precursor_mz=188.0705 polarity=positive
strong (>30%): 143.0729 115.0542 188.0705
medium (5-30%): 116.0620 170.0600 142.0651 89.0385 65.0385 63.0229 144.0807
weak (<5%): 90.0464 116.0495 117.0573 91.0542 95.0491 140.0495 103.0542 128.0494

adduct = [M+H]+
formula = C11H9NO2
precursor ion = C11H10NO2+
groups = carboxylic acid; benzene ring; pyridine
smiles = c12ccccc1cncc2CC(=O)O
name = 2-(isoquinolin-4-yl)acetic acid
instrument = Orbitrap ID-X, MSn scans merged into one pseudo-MS2
collision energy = stepped or merged NCE 20/40/45/60
